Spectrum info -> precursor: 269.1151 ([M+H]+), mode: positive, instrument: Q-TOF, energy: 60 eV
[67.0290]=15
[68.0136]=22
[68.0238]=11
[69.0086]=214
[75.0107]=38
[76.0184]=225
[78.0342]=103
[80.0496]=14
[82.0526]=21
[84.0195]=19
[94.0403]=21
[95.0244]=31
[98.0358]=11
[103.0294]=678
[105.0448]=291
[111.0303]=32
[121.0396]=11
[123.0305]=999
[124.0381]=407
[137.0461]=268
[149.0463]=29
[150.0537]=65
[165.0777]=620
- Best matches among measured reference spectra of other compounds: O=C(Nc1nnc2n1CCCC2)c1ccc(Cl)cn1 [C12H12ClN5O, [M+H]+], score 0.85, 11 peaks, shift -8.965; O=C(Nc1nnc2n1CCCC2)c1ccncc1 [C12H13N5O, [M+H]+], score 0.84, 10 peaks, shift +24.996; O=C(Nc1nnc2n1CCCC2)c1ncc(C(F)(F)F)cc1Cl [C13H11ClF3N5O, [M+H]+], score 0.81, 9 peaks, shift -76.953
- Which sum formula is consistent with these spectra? C13H12N6O
- Annotated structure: N#Cc1ccc(C(=O)Nc2nnc3n2CCCC3)nc1
